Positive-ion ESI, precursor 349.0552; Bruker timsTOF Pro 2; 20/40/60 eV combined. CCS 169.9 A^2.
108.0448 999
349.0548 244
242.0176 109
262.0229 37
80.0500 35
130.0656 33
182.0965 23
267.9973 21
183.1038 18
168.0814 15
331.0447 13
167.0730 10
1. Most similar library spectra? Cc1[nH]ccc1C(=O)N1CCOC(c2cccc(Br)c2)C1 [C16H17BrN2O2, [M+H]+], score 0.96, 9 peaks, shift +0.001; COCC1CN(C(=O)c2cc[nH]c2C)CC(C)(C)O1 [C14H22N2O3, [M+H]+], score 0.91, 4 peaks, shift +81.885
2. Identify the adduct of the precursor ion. [M+H]+
3. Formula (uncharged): C16H17BrN2O2
4. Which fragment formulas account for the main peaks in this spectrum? 242.0176 C10H13BrNO+, 108.0448 C6H6NO+, 80.0500 C5H6N+
5. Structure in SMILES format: Cc1[nH]ccc1C(=O)N1CCOC(c2ccccc2Br)C1
6. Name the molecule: 2-(2-bromophenyl)-4-(2-methyl-1H-pyrrole-3-carbonyl)morpholine
